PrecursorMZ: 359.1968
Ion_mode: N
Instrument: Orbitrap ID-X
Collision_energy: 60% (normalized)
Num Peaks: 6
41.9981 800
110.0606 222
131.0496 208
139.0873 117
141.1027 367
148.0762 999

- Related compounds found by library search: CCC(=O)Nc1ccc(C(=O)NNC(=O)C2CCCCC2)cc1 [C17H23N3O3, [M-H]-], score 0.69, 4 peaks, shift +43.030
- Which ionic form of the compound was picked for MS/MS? [M-H]-
- Possible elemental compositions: C10H26F2N8O4 (-1.2 ppm), C20H28N2O4 (-2.3 ppm), C11H30FN6O4P (-2.6 ppm), C19H31F2O2P (+3.1 ppm), C13H28N8O2S (-4.2 ppm); 20 CHNOPSFCl formulas within 5 ppm
- Molecular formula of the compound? C20H28N2O4
- Any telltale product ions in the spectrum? 41.9981 = cyanate
- Give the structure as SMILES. CC(C)N(C)C(=O)C1CCN(C(=O)CCc2ccc(C(=O)O)cc2)CC1
